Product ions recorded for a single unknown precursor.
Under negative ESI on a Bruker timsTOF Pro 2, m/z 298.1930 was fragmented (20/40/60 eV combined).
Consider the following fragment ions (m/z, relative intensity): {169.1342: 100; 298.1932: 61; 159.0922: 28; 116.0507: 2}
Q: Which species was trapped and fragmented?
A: [M-H]-
Q: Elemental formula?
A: C18H25N3O
Q: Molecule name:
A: rac-(2R,4R)-N-[(1H-indol-2-yl)methyl]-N,1,2-trimethylpiperidine-4-carboxamide
Q: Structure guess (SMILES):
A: CN1CCC(C(=O)N(C)Cc2cc3ccccc3[nH]2)CC1C
